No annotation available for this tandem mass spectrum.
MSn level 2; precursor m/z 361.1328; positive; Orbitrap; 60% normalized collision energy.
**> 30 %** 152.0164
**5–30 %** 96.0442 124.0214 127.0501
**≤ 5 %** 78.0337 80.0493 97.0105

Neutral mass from [M+H]+: 361.1328 - 1.0073 = 360.1255 Da.
Candidate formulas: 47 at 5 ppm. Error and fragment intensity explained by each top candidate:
C17H20N4O3S -0.2 ppm, 100%
C11H21N8O2PS +2.6 ppm, 100%
C14H21FN4O4S -3.4 ppm, 100%
Result: C17H20N4O3S (-0.2 ppm, RDBE 10). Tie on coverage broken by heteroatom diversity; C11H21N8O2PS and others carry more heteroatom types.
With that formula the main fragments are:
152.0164 C7H6NOS+, loss of C10H15N3O2
127.0501 C5H7N2O2+, loss of C12H14N2OS
124.0214 C6H6NS+, loss of C11H15N3O3
96.0442 C5H6NO+, loss of C12H15N3O2S
80.0493 C5H6N+, loss of C12H15N3O3S
78.0337 C5H4N+, loss of C12H17N3O3S
Fragmentation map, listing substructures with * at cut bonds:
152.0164 *C(=O)c1cccnc1SC
127.0501 *Oc1ncc(OC)cn1
124.0214 *c1cccnc1SC
96.0442 *OC1CCN(*)CC1
So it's n1cccc(C(=O)N2CCC(Oc3ncc(OC)cn3)CC2)c1SC, which fits C17H20N4O3S.
